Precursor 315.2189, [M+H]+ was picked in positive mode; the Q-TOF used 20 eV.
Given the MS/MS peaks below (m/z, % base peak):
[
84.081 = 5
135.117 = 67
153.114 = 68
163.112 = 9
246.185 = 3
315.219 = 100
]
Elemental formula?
C18H26N4O
Molecular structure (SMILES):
O=C(C1C2CC3CC(C2)CC1C3)N1CCC(n2cncn2)CC1
